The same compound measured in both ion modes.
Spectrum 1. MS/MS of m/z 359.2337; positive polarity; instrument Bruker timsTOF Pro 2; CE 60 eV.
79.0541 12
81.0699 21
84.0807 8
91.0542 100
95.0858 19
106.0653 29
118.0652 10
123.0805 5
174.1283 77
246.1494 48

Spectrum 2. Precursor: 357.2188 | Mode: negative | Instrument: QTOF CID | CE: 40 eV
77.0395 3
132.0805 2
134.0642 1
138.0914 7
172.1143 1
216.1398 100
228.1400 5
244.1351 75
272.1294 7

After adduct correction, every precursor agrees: 358.2264 from 359.2337 as [M+H]+; 358.2261 from 357.2188 as [M-H]-.
{"formula": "C21H30N2O3", "fragments": "from the [M+H]+ precursor, 246.1494 C15H20NO2+, 174.1283 C12H16N+, 106.0653 C7H8N+, 91.0542 C7H7+, 81.0699 C6H9+", "name": "3-{1-[2-oxo-1-phenyl-2-(piperidin-1-yl)ethyl]piperidin-3-yl}propanoic acid", "smiles": "O=C(O)CCC1CCCN(C(C(=O)N2CCCCC2)c2ccccc2)C1"}
